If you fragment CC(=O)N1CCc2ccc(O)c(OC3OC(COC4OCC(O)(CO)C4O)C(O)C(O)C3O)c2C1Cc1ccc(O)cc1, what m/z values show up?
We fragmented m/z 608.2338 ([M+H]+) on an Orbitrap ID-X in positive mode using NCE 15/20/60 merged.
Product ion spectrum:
314.1390 ... 1000; 476.1917 ... 814; 107.0492 ... 549; 255.1019 ... 352; 272.1286 ... 210; 161.0599 ... 193; 164.0709 ... 130; 143.0493 ... 124
